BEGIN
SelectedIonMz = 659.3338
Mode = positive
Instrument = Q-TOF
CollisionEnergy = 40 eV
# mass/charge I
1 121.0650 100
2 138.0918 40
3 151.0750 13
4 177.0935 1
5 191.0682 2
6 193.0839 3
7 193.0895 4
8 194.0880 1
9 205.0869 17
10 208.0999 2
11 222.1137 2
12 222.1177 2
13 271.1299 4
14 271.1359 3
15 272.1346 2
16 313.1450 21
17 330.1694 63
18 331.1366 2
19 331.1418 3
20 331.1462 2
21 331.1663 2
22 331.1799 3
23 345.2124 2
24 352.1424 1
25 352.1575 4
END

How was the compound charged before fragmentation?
[2M+H]+
Formula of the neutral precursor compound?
C19H23NO4
Key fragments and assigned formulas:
330.1694 C19H24NO4+; 313.1450 C19H21O4+; 205.0869 C12H13O3+; 138.0918 C8H12NO+; 121.0650 C8H9O+
Tentative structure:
COc1cccc(CNC(=O)CCc2ccc(OC)c(OC)c2)c1
